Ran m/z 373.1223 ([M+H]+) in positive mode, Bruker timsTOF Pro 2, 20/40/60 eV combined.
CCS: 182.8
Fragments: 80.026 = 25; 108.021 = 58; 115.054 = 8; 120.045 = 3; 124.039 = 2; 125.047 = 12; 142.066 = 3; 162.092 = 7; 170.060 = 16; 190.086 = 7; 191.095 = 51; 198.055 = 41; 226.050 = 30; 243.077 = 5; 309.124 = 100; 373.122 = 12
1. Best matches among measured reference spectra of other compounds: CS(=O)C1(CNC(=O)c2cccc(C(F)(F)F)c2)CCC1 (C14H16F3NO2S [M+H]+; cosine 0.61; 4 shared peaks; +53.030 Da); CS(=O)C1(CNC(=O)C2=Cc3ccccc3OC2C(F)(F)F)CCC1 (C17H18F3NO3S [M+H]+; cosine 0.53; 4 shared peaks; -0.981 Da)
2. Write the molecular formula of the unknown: C19H20N2O4S
3. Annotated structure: CS(=O)C1(CNC(=O)c2ccc(COc3ccccc3C#N)o2)CCC1
4. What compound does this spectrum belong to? 5-[(2-cyanophenoxy)methyl]-N-[(1-methanesulfinylcyclobutyl)methyl]furan-2-carboxamide
